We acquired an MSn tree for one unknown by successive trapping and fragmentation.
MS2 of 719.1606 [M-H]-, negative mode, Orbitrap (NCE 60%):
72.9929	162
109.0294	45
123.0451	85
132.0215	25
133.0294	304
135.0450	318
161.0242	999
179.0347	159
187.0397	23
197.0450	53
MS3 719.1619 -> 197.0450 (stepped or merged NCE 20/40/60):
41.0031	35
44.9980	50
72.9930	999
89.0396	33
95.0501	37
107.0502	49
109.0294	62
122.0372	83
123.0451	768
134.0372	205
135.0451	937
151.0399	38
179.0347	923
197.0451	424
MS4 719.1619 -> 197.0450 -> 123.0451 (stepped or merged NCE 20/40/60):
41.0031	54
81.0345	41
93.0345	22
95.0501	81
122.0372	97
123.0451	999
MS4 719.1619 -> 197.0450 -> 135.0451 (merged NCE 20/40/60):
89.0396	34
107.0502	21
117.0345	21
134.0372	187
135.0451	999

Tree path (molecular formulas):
C36H31O16- -(C27H22O11)-> C9H9O5- -(C2H2O3)-> C7H7O2-
C36H31O16- -(C27H22O11)-> C9H9O5- -(CH2O3)-> C8H7O2-
FORMULA: C36H32O16
SMILES: C1(c2ccc(O)c(O)c2)C(C(=O)OC(Cc2ccc(O)c(O)c2)C(=O)O)C(C(=O)OC(Cc2ccc(O)c(O)c2)C(=O)O)C1c1ccc(O)c(O)c1
NAME: Sagerinic acid
